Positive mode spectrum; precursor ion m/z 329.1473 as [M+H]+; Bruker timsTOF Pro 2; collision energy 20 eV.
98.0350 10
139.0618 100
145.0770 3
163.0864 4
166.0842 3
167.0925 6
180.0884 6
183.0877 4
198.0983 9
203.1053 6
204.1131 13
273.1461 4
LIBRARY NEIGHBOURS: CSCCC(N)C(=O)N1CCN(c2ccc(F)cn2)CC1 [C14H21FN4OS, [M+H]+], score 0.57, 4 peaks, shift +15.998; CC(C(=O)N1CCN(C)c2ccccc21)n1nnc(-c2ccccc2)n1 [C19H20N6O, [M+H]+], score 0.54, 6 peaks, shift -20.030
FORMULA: C14H16N8O2
PRECURSOR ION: C14H17N8O2+
FRAGMENTS: 167.0925 C7H11N4O+, 139.0618 C5H7N4O+, 98.0350 C3H4N3O+
SMILES: CC(C(=O)N(C)Cc1n[nH]c(=O)[nH]1)n1nnc(-c2ccccc2)n1
